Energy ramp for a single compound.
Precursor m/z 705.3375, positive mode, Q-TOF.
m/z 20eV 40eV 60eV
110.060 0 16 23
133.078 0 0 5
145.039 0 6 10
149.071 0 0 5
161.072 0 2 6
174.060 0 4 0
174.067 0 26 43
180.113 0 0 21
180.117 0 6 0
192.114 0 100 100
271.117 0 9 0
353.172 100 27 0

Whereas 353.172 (C18H21N6O2+) is the most intense fragment under gentle conditions, 192.114 (C10H14N3O+) prevails under harsh ones.
{"adduct": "[2M+H]+", "formula": "C18H20N6O2", "smiles": "CN1C(=O)CC(CNC(=O)c2ccc3[nH]cnc3c2)C1c1cnn(C)c1"}
